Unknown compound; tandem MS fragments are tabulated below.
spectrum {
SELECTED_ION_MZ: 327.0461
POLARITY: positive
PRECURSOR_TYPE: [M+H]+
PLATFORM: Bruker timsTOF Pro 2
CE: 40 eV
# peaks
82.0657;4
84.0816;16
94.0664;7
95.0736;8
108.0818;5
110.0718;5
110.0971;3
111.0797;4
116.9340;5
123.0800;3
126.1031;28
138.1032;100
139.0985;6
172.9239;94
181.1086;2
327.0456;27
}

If [M+H]+ is correct, the neutral compound is 327.0461 - 1.0073 = 326.0388 Da.
Elemental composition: C12H15BrN4O2, +3.0 ppm, RDBE 7.
Main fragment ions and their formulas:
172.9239 C5H2BrO2+, loss of C7H14N4
139.0985 C6H11N4+, loss of C6H5BrO2
138.1032 C7H12N3+, loss of C5H4BrNO2
126.1031 C6H12N3+, loss of C6H4BrNO2
116.9340 C3H2Br+, loss of C9H14N4O2
110.0718 C5H8N3+, loss of C7H8BrNO2
82.0657 C5H8N+, loss of C7H8BrN3O2
Candidate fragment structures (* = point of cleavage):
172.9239 *C(=O)c1ccc(Br)o1
138.1032 *Cc1nnc(C(C)C)n1C
126.1031 *c1nnc(C(C)C)n1C
Matched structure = 5-bromo-N-{[4-methyl-5-(propan-2-yl)-4H-1,2,4-triazol-3-yl]methyl}furan-2-carboxamide, C12H15BrN4O2, CC(C)c1nnc(CNC(=O)c2ccc(Br)o2)n1C
Isomeric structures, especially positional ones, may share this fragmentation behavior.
